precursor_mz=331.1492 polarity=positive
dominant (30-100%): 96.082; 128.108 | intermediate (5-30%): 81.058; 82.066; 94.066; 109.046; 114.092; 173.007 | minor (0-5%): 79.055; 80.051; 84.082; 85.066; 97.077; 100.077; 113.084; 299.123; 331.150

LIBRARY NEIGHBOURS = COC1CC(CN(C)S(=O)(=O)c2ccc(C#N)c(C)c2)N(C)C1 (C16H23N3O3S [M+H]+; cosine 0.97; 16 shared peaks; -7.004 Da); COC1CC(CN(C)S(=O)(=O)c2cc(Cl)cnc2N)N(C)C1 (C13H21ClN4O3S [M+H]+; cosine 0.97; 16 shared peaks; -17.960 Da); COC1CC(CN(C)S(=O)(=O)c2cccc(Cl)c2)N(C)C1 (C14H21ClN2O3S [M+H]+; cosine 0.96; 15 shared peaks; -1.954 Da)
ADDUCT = [M+H]+
FORMULA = C15H23FN2O3S
SMILES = COC1CC(CN(C)S(=O)(=O)c2cc(C)cc(F)c2)N(C)C1
NAME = 3-fluoro-N-{[(2S,4S)-4-methoxy-1-methylpyrrolidin-2-yl]methyl}-N,5-dimethylbenzene-1-sulfonamide
INSTRUMENT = Bruker timsTOF Pro 2
COLLISION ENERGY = 40 eV
CCS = 172.3
